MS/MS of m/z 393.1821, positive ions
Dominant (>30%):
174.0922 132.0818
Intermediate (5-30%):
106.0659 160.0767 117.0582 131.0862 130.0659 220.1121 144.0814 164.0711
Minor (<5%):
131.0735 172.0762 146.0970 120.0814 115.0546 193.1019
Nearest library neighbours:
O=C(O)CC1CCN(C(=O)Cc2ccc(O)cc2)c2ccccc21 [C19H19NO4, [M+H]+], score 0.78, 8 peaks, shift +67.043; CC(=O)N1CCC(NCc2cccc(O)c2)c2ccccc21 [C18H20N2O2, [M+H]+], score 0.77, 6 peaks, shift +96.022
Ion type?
[M+H]+
Which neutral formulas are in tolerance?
C23H24N2O4 (+3.1 ppm), C15H31F2O7P (-6.9 ppm), C23H27F3S (-9.5 ppm); 107 CHNOPSFCl formulas within 10 ppm
Identify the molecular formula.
C23H24N2O4
Assign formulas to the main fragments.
220.1121 C16H14N+; 174.0922 C11H12NO+; 160.0767 C10H10NO+; 132.0818 C9H10N+; 131.0862 C10H11+; 130.0659 C9H8N+; 117.0582 C8H7N+; 106.0659 C7H8N+
Output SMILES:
COC(=O)c1cccc2c1CCCN2C(=O)Cc1ccc(N2CCCC2=O)cc1
Name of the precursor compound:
methyl 1-{2-[4-(2-oxopyrrolidin-1-yl)phenyl]acetyl}-1,2,3,4-tetrahydroquinoline-5-carboxylate
MS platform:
Bruker timsTOF Pro 2
Collision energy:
60 eV
CCS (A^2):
188.7
